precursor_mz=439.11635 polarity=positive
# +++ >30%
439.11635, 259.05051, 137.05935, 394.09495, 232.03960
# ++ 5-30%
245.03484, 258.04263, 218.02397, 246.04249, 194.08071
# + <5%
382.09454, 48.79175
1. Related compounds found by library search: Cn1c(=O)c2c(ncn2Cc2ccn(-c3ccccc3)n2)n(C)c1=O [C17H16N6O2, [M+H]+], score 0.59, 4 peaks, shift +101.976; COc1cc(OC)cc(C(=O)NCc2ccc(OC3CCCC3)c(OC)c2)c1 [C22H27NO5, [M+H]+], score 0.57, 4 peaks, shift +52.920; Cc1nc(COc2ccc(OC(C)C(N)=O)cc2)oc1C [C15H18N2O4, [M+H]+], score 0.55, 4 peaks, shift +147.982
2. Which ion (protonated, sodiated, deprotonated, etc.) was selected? [M+H]+
3. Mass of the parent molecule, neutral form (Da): 438.1095
4. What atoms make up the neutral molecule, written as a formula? C22H19ClN4O4
5. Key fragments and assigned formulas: 394.09495 C21H17ClN3O3+, 258.04263 C13H9ClN3O+, 246.04249 C12H9ClN3O+, 194.08071 C10H12NO3+, 137.05935 C8H9O2+
6. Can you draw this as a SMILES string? COc1cc(CNc2ccc(Cl)c(-c3nc4ncccc4o3)c2)ccc1OCC(N)=O
7. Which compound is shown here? 2-{4-[(4-chloro-3-[1,3]oxazolo[4,5-b]pyridin-2-ylanilino)methyl]-2-methoxyphenoxy}acetamide
8. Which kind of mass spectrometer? Orbitrap ID-X
9. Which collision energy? merged NCE 15/20/45/60
